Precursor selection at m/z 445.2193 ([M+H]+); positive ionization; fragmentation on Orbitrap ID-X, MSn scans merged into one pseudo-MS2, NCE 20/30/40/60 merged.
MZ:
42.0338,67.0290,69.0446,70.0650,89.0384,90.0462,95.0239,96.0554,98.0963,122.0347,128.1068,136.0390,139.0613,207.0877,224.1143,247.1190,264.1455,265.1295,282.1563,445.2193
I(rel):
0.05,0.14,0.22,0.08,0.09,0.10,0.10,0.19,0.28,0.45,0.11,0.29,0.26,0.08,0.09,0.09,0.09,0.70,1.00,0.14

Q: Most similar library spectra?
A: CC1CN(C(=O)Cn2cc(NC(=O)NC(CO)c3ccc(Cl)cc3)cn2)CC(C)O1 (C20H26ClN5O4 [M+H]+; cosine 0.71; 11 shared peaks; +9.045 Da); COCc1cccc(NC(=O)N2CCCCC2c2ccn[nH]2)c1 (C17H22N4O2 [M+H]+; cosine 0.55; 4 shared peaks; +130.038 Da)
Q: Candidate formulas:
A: C21H28N6O5 (-0.2 ppm), C21H33F5O2S (-0.3 ppm), C19H37ClO9 (-1.3 ppm), C19H33N4O6P (-3.9 ppm); 74 CHNOPSFCl formulas within 5 ppm
Q: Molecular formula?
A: C21H28N6O5
Q: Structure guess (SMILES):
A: CCC(NC(=O)Nc1cnn(CC(=O)N2CC(C)OC(C)C2)c1)c1cccc([N+](=O)[O-])c1
